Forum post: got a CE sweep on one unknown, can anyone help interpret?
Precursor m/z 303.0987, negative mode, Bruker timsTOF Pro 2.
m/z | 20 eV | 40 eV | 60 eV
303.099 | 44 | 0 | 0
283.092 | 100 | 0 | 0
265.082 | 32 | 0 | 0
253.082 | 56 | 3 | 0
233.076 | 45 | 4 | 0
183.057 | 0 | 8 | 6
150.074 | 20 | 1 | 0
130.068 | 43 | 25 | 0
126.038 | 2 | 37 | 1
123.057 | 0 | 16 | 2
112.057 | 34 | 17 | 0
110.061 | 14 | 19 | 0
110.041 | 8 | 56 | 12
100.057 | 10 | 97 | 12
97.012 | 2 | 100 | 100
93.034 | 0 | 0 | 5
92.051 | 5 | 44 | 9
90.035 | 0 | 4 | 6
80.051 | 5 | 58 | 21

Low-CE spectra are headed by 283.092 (C13H16FN2O2S-); high-CE spectra are headed by 97.012 (C5H5S-).
{"adduct": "[M-H]-", "formula": "C13H18F2N2O2S", "smiles": "Cc1ccc(CNC(=O)N2CCC(F)(F)C(CO)C2)s1"}
